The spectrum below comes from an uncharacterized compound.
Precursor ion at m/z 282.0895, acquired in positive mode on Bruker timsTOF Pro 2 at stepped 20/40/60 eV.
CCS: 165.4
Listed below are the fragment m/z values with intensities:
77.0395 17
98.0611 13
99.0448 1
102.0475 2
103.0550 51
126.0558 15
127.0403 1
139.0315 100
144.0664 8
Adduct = [M+H]+
Neutral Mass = 281.0819
Formula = C14H16ClNO3
Rdbe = 7
Groups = carboxylic acid; amide; benzene ring; aryl chloride
Smiles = CC(NC(=O)C1(C(=O)O)CCC1)c1cccc(Cl)c1
